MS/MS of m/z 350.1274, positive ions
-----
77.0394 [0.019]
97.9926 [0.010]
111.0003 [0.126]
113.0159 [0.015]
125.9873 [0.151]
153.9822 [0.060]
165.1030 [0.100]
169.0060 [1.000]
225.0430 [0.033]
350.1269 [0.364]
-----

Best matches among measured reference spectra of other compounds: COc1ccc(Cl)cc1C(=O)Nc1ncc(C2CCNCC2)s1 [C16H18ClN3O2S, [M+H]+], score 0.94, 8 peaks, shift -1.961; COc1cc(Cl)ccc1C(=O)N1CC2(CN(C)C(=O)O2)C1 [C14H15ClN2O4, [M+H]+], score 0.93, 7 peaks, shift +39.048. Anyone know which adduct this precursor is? [M+H]+. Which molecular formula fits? C17H20ClN3O3. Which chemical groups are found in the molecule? amide; methoxy; benzene ring; aryl chloride. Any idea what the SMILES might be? COc1ccc(Cl)cc1C(=O)NC1CCC(Cc2nnc(C)o2)C1. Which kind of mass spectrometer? Bruker timsTOF Pro 2. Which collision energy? stepped 20/40/60 eV. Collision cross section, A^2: 176.5.
